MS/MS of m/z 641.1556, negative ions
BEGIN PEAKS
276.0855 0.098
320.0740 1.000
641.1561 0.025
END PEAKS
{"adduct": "[2M-H]-", "formula": "C16H13F2NO4", "instrument": "Bruker timsTOF Pro 2", "collision_energy": "20 eV", "ccs": "247.1"}
